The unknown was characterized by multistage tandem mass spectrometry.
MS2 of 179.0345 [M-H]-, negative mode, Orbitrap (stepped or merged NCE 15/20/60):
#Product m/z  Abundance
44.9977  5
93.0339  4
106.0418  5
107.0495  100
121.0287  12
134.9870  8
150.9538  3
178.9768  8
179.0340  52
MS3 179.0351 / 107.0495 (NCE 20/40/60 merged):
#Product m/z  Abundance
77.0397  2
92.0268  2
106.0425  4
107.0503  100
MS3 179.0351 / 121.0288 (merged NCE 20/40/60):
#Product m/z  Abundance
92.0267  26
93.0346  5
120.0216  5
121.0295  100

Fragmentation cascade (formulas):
C9H7O4-, minus C2O3 gives C7H7O-
C9H7O4-, minus C2H2O2 gives C7H5O2-
Based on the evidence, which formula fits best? C9H8O4. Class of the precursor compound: Benzenoids > Benzene and substituted derivatives. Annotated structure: c1cc(O)ccc1C=C(O)C(=O)O. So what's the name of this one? 2-Hydroxy-3-(4-hydroxy-phenyl)-propenoic acid.
